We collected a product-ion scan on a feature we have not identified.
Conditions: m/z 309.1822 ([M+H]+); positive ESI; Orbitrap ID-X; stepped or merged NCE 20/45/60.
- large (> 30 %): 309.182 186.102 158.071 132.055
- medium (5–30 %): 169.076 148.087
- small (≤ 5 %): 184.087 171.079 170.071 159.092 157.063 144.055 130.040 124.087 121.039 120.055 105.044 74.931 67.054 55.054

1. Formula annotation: C17H20N6
2. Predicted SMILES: Cc1cnc(N(C)C2CCCN(c3ncccc3C#N)C2)nc1
